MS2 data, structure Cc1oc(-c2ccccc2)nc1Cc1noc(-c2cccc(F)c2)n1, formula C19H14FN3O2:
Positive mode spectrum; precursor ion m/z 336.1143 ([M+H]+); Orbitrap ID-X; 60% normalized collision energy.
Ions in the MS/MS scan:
43.0176	6
69.0331	4
104.0491	45
105.0331	3
113.0394	24
123.0237	100
123.0347	26
172.0757	14 C11H10NO+
